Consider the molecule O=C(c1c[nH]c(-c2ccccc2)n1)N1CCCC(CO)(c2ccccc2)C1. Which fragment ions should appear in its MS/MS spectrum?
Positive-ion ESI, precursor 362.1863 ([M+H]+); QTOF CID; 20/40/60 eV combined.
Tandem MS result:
171.056 : 100 <C10H7N2O+>
362.187 : 91 <C22H24N3O2+>
116.050 : 28
174.128 : 26 <C12H16N+>
344.176 : 12 <C22H22N3O+>
143.061 : 10 <C9H7N2+>
91.055 : 9 <C7H7+>
192.139 : 6 <C12H18NO+>
Ion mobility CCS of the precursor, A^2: 186.6
